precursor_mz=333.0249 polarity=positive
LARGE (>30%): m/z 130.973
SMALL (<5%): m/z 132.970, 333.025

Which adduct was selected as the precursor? [M+H]+
Formula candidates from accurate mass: C11H13ClN4O2S2 (+2.3 ppm), C7H9ClF3N6O2P (+3.3 ppm), C21H10Cl2 (+5.0 ppm); 112 CHNOPSFCl formulas within 10 ppm
Molecular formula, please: C11H13ClN4O2S2
Connectivity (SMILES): n1nc(CNS(=O)(=O)C2CC2)cn1Cc1ccc(Cl)s1
Instrument: Bruker timsTOF Pro 2
Which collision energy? 20 eV
Collision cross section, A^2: 175.2
